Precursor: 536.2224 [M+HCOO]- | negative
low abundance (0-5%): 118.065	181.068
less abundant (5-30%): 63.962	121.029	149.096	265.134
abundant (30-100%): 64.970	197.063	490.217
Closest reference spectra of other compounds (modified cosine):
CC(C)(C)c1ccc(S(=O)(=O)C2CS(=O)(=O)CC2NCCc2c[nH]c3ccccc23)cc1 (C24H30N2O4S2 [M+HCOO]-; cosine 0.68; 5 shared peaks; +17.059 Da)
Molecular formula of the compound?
C28H33N3O3S
Q: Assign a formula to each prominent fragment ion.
490.217 C28H32N3O3S-, 265.134 C17H17N2O-, 64.970 HO2S-, 63.962 O2S-
Give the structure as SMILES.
c1cc(CNS(=O)(=O)c2ccc(C(C)(C)C)cc2)ccc1C(=O)N1CCN(c2ccccc2)CC1
MS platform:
Orbitrap ID-X
Collision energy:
merged NCE 15/20/60
